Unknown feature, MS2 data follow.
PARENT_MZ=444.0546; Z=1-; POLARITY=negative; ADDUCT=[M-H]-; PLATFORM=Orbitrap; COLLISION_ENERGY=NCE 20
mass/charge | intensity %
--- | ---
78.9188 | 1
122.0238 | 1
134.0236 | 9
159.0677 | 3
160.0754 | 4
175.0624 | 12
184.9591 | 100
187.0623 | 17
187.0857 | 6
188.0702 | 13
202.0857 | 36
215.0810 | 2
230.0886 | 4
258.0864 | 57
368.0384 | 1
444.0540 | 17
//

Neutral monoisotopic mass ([M-H]-): 444.0546 + 1.0073 = 445.0619 Da
Elemental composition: C20H20BrN3O4, -4.1 ppm, RDBE 12.
How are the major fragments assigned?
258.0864 C13H12N3O3-, loss of C7H7BrO
188.0702 C11H10NO2-, loss of C9H9BrN2O2
187.0623 C11H9NO2-, loss of C9H10BrN2O2
175.0624 C10H9NO2-, loss of C10H10BrN2O2
160.0754 C10H10NO-, loss of C10H9BrN2O3
Possible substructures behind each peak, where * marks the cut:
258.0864 *CC(=O)NNC(=O)c1ccc(NC(=O)C2CC2)cc1
188.0702 *C(=O)c1ccc(NC(=O)C2CC2)cc1
187.0623 *C(=O)c1ccc(NC(=O)C2CC2)cc1
160.0754 *c1ccc(NC(=O)C2CC2)cc1
So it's Cc1cc(Br)ccc1OCC(=O)NNC(=O)c1ccc(NC(=O)C2CC2)cc1, which fits C20H20BrN3O4.
